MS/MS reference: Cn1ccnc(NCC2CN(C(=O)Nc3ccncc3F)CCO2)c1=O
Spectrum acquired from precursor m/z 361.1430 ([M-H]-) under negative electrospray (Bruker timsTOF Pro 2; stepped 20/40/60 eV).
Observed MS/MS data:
W ≤ 5 %: 138.067	96.056	81.033	150.067
M 5–30 %: 166.062	111.036	205.109	109.028
S > 30 %: 223.121	361.144	124.051
Ion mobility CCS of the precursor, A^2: 193.1
